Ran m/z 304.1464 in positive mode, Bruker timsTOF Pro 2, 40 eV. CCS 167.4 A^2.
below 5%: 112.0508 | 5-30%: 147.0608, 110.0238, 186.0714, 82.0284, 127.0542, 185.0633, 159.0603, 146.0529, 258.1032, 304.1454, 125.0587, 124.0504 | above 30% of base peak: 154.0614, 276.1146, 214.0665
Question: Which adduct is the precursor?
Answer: [M+H]+
Question: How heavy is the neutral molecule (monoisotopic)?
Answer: 303.1383
Question: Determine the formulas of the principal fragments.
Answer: 276.1146 C14H15FN3O2+; 258.1032 C14H13FN3O+; 154.0614 C6H8N3O2+; 147.0608 C10H8F+; 146.0529 C10H7F+; 127.0542 C10H7+; 124.0504 C5H6N3O+; 82.0284 C4H4NO+
Question: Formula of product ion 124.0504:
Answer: C5H6N3O+
Question: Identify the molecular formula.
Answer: C16H18FN3O2
Question: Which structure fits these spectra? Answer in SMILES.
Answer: CCOc1cc(N2CC(O)CC2c2cccc(F)c2)ncn1
